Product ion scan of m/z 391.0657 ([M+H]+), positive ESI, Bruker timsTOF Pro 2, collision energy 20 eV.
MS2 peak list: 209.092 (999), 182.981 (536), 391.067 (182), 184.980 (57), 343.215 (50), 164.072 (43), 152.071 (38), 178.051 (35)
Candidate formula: C18H19BrN2O3. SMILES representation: CNC(=O)c1ccc(OCC(=O)NC(C)c2ccc(Br)cc2)cc1.
